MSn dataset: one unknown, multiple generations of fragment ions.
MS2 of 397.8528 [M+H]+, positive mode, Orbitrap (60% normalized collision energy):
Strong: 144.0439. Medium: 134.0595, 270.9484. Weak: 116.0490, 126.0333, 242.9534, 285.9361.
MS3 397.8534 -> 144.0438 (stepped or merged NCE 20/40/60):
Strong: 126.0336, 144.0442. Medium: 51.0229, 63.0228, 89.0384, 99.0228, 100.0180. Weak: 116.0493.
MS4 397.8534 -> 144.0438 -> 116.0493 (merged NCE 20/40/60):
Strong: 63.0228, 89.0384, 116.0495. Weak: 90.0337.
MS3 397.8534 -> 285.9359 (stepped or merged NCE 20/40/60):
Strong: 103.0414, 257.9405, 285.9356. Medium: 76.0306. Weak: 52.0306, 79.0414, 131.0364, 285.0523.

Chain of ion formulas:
C9H6I2NO+ -(I2)-> C9H6NO+ -(CO)-> C8H6N+
1. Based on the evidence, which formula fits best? C9H5I2NO
2. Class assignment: Organoheterocyclic compounds > Quinolines and derivatives > Haloquinolines
3. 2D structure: Oc1c(I)cc(I)c2cccnc12
4. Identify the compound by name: iodoquinol
